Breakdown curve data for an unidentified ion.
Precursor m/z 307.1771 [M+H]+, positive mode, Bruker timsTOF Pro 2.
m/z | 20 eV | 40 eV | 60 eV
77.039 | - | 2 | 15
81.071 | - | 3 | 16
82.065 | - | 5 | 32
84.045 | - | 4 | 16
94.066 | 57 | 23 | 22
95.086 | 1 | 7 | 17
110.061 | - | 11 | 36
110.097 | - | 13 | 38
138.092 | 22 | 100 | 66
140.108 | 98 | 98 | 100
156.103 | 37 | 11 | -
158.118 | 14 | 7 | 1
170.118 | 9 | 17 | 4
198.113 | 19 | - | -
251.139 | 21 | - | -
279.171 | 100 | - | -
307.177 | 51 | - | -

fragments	198.113 C10H16NO3+, 170.118 C9H16NO2+, 158.118 C8H16NO2+, 156.103 C8H14NO2+, 140.108 C8H14NO+, 138.092 C8H12NO+, 110.097 C7H12N+, 110.061 C6H8NO+
formula	C15H22N4O3
smiles	O=C(O)CCC1CCCCN1C(=O)Cn1cc(C2CC2)nn1
